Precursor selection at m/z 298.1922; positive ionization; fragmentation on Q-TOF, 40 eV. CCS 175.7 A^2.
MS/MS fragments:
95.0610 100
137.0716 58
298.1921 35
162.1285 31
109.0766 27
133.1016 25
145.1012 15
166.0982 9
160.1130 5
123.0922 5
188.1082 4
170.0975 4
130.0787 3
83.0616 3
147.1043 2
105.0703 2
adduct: [M+H]+
formula: C18H23N3O
groups: amide, benzene ring, imidazole
smiles: c1(C)cc(C)c2c(c1)CCN(C(=O)CCc1cncn1C)C2
